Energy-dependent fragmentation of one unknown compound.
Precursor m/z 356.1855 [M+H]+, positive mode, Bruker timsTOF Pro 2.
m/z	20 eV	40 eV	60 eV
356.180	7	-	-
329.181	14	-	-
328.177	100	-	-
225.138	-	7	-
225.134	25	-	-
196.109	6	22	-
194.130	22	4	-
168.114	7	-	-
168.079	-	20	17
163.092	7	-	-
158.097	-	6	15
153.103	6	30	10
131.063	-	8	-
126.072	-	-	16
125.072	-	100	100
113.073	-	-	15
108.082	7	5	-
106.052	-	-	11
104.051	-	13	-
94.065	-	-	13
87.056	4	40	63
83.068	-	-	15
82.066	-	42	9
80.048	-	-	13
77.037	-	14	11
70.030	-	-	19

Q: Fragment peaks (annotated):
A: 196.109 C9H14N3O2+; 194.130 C10H16N3O+; 168.079 C7H10N3O2+; 153.103 C8H13N2O+; 125.072 C6H9N2O+; 113.073 C5H9N2O+; 106.052 C6H6N2+; 104.051 C7H6N+
Q: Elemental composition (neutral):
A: C17H21N7O2
Q: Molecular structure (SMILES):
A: O=C(Cn1nnc(-c2ccccc2)n1)N1CCC(N2CCNC2=O)CC1
